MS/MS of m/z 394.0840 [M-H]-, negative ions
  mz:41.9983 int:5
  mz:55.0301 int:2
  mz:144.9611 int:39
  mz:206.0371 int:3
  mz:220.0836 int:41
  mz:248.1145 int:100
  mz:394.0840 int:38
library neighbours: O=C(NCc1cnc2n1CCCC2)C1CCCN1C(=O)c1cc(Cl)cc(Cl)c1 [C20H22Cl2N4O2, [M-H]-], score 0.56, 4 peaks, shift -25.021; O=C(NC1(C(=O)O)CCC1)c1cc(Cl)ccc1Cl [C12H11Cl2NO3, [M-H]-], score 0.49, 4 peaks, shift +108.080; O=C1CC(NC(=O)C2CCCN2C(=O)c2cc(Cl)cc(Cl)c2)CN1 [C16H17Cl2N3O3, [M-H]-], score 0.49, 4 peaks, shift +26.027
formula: C17H19Cl2N5O2
fragments: 248.1145 C11H14N5O2-; 220.0836 C9H10N5O2-; 206.0371 C11H9ClNO-; 144.9611 C6H3Cl2-; 41.9983 CNO-
smiles: Cc1nnc(CNC(=O)C2CCCN2C(=O)c2cc(Cl)ccc2Cl)n1C
name: 1-(2,5-dichlorobenzoyl)-N-[(4,5-dimethyl-4H-1,2,4-triazol-3-yl)methyl]pyrrolidine-2-carboxamide
instrument: Orbitrap ID-X
collision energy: stepped or merged NCE 15/20/30/60
